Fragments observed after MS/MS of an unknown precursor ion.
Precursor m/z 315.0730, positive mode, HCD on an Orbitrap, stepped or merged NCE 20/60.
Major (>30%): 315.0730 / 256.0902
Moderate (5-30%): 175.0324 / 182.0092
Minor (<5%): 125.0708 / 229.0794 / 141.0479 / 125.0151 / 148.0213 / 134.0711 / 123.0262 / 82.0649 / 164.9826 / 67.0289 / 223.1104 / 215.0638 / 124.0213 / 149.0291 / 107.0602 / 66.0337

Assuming [M+H]+, subtracting the adduct gives 315.0730 - 1.0073 = 314.0657 Da for the neutral.
Searched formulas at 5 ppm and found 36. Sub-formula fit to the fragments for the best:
C14H16ClFN2OS +0.4 ppm, 83%
C15H14N4S2 -0.8 ppm, 93%
C13H16FN2O2PS +1.0 ppm, 83%
C15H14N4S2 (-0.8 ppm, RDBE 11) gives the best fit to the product ions.
Assign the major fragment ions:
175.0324 C9H7N2S+, loss of C6H8N2S
141.0479 C6H9N2S+, loss of C9H6N2S
Fragment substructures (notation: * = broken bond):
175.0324 *c1ncnc2sc3c(c12)CCC3
141.0479 *Sc1nc(C)cc(C)n1
Record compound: 4-[(4,6-dimethyl-2-pyrimidinyl)sulfanyl]-6,7-dihydro-5H-cyclopenta[4,5]thieno[2,3-d]pyrimidine [C15H14N4S2] Cc1cc(C)nc(Sc2ncnc3sc4c(c23)CCC4)n1
